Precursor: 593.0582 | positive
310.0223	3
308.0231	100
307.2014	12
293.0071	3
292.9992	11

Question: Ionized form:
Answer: [2M+Na]+
Question: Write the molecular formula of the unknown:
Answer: C11H12ClN3O2S
Question: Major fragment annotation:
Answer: 308.0231 C11H12ClN3NaO2S+
Question: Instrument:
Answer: Bruker timsTOF Pro 2
Question: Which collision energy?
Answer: 40 eV
Question: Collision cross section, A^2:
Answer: 224.5
